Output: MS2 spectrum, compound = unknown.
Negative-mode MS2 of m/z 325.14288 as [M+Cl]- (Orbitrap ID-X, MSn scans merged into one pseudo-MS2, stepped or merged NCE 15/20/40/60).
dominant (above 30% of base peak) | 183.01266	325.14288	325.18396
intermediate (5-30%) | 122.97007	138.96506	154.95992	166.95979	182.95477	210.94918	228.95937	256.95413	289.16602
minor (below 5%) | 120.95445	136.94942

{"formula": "C15H22N4O2", "smiles": "Cc1nccc(NC2COCCC2NC(=O)C2CC2C)n1"}
